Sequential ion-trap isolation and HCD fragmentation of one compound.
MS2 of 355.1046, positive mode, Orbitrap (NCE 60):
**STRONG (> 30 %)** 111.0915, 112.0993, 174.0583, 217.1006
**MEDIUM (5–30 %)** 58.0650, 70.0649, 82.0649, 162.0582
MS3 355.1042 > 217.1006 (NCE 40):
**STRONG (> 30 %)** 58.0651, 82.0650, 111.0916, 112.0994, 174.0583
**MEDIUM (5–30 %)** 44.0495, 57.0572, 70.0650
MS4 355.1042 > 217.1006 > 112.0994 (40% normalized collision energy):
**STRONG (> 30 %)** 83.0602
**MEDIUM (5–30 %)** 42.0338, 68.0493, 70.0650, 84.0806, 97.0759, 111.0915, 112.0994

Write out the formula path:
C12H18F3N4O3S+ -(C3HF3N2O)-> C9H17N2O2S+ -(C3H5O2S)-> C6H12N2+
Question: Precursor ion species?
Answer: [M+H]+
Question: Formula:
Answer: C12H17F3N4O3S
Question: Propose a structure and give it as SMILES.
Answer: O=S(=O)(C1CC1)N1CCCN(Cc2nnc(C(F)(F)F)o2)CC1
